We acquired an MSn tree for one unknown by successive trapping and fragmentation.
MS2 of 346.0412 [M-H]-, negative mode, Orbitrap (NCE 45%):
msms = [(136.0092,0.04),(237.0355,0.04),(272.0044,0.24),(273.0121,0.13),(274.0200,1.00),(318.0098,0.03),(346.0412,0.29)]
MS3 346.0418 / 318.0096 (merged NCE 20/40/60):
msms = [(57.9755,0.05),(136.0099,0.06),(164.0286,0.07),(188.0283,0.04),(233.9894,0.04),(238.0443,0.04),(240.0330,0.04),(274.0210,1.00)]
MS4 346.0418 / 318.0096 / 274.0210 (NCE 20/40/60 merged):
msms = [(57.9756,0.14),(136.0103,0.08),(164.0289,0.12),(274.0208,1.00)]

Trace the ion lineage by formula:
C16H13ClN3O2S-, minus C2H4 gives C14H9ClN3O2S-, minus CO2 gives C13H9ClN3S-
Predicted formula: C16H14ClN3O2S
Give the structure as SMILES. CCOC(=O)c1sc2ncnc(Nc3ccc(Cl)cc3)c2c1C
Q: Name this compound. ethyl 4-(4-chloroanilino)-5-methylthieno[2,3-d]pyrimidine-6-carboxylate
